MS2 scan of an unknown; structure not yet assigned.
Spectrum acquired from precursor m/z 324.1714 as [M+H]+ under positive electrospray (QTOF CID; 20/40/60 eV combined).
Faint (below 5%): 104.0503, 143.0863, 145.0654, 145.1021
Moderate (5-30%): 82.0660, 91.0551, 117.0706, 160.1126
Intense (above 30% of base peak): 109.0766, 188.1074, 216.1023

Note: [M+H]+ assumed; M = 324.1714 - 1.0073 = 323.1641 Da.
Of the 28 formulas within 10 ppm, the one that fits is C19H21N3O2 (+2.3 ppm, RDBE 11).
So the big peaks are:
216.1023 C13H14NO2+, loss of C6H8N2
188.1074 C12H14NO+, loss of C7H8N2O
160.1126 C11H14N+, loss of C8H8N2O2
143.0863 C11H11+, loss of C8H11N3O2
117.0706 C9H9+, loss of C10H13N3O2
109.0766 C6H9N2+, loss of C13H13NO2
91.0551 C7H7+, loss of C12H15N3O2; benzyl/tropylium
82.0660 C5H8N+, loss of C14H14N2O2
Bond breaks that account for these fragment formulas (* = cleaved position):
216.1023 *C(=O)C(c1ccccc1)N1CCCCC1=O
188.1074 *C(c1ccccc1)N1CCCCC1=O
109.0766 *Nc1ccncc1C
91.0551 *C(*)c1ccccc1
With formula C19H21N3O2, the structure that explains the spectrum is C1CCCN(C(C(=O)Nc2ccncc2C)c2ccccc2)C1=O.
